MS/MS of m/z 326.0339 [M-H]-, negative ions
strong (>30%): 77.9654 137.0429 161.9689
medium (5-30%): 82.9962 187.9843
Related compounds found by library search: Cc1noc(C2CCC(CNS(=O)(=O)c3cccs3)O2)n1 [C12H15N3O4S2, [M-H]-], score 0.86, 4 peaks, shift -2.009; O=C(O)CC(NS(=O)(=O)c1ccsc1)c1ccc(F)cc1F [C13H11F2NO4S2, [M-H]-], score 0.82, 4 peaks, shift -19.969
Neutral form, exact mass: 327.0421
Formula: C14H17NO2S3
Compound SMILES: Cc1ccccc1CSCCNS(=O)(=O)c1cccs1
MS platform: Orbitrap ID-X
Which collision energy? NCE 60
